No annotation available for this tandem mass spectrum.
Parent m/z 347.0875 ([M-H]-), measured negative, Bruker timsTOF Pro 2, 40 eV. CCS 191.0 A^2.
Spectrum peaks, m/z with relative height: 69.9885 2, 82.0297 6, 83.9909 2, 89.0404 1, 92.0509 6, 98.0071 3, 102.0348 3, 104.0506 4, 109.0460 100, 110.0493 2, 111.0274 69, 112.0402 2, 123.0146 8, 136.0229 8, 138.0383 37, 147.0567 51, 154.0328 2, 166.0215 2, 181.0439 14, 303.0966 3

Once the [M-H]- adduct is accounted for, M = 347.0875 + 1.0073 = 348.0948 Da.
Formula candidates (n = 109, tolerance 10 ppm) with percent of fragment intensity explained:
C10H17FN8OS2 -0.9 ppm, 99%
C17H17FN2O3S +1.1 ppm, 100%
C14H18F2N2O4S -2.2 ppm, 100%
C12H12F4N6O2 -2.9 ppm, 100%
C12H18ClFN6OS +3.6 ppm, 99%
On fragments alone C17H17FN2O3S and C12H12F4N6O2 are a draw. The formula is C17H17FN2O3S (+1.1 ppm, RDBE 10).
Main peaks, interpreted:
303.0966 C16H16FN2OS-, loss of carbon dioxide (CO2)
181.0439 C8H9N2OS-, loss of C9H7FO2
138.0383 C7H8NS-, loss of C10H8FNO3
136.0229 C7H6NS-, loss of C10H10FNO3
123.0146 C6H5NS-, loss of C11H11FNO3
109.0460 C7H6F-, loss of C10H10N2O3S
82.0297 C4H4NO-, loss of C13H12FNO2S
Substructures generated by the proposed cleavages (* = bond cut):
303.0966 *C1CCC(=O)N(CCc2cccc(F)c2)C1c1cscn1
181.0439 *C1CCC(=O)N(*)C1c1cscn1
109.0460 *Cc1cccc(F)c1
Identification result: 1-[2-(3-fluorophenyl)ethyl]-6-oxo-2-(1,3-thiazol-4-yl)piperidine-3-carboxylic acid (C17H17FN2O3S) with SMILES O=C(O)C1CCC(=O)N(CCc2cccc(F)c2)C1c1cscn1.
